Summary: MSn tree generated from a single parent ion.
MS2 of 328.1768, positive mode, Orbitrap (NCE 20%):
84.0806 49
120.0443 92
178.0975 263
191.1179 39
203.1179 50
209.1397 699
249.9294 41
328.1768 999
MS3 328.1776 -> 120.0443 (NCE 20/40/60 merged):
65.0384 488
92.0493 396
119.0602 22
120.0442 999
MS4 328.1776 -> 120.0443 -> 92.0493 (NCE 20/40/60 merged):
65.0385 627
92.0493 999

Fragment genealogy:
C17H22N5O2+ -(C10H16N4O)-> C7H6NO+ -(CO)-> C6H6N+
So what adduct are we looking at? [M+H]+. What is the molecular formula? C17H21N5O2. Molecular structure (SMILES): COc1nccnc1N1CCC(N(C)C(=O)Cc2cccnc2)C1.
